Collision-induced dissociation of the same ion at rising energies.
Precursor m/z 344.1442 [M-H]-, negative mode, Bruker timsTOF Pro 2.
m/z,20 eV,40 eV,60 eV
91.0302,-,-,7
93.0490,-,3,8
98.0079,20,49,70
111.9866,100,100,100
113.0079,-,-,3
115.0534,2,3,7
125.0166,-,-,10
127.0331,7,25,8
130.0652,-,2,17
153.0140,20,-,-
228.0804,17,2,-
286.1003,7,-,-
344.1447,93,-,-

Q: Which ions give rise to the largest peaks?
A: 228.0804 C9H14N3O2S-; 153.0140 C6H5N2OS-; 130.0652 C9H8N-; 127.0331 C5H7N2S-; 98.0079 C4H4NS-
Q: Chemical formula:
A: C18H23N3O2S
Q: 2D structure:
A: c1ccc2c(c1)C(N(CCCO)C(=O)NCc1cnc(C)s1)CC2
